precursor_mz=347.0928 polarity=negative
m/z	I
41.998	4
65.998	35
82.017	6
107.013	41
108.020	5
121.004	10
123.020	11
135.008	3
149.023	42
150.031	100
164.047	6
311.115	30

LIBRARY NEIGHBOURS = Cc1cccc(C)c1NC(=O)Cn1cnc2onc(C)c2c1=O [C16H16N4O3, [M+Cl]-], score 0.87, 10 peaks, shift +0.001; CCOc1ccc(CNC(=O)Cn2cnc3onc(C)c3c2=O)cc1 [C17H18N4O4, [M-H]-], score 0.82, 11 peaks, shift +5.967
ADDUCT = [M+Cl]-
FORMULA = C16H16N4O3
SMILES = CCc1ccc(NC(=O)Cn2cnc3onc(C)c3c2=O)cc1
NAME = N-(4-ETHYLPHENYL)-2-{3-METHYL-4-OXO-4H,5H-[1,2]OXAZOLO[5,4-D]PYRIMIDIN-5-YL}ACETAMIDE
INSTRUMENT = Orbitrap ID-X, MSn scans merged into one pseudo-MS2
COLLISION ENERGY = stepped or merged NCE 15/20/40/60
